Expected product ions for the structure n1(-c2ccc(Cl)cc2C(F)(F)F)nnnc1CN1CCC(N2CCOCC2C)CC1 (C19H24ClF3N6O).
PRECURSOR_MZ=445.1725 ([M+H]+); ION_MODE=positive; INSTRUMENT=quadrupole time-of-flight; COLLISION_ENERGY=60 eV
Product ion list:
mz: [98.0969, 70.0653, 154.1234, 233.0098, 96.0811, 140.1076, 213.0037, 198.0401, 180.9976, 178.9886, 188.0087, 126.0935, 82.0656, 192.9972, 183.0126, 185.9917, 112.1126]
h: [100, 99, 79, 70, 44, 40, 19, 17, 16, 13, 12, 10, 7, 7, 5, 5, 5]
label: ["C6H12N+", "C4H8N+", "C9H16NO+", null, "C6H10N+", "C8H14NO+", null, null, null, null, null, "C7H12NO+", "C5H8N+", null, null, null, "C7H14N+"]
CCS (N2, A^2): 195.8
